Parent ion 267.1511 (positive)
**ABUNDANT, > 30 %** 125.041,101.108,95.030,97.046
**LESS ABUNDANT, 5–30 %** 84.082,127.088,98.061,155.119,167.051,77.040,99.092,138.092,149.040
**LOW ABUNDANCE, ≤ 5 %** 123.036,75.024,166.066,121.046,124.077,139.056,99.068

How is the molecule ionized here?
[M+H]+
Candidate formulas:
C16H23ClO (+0.3 ppm), C7H19FN8S (+0.3 ppm), C14H19FN2O2 (+2.9 ppm), C13H24ClFO2 (-4.0 ppm); 13 CHNOPSFCl formulas within 10 ppm
What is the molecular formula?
C14H19FN2O2
Which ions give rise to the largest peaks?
125.041 C7H6FO+, 101.108 C5H13N2+, 95.030 C6H4F+
Structure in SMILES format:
CC1CN(C(=O)CCOc2ccc(F)cc2)CCN1
Which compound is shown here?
3-(4-fluorophenoxy)-1-(3-methylpiperazin-1-yl)propan-1-one
Which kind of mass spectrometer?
Bruker timsTOF Pro 2
Energy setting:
40 eV
Collision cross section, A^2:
160.5
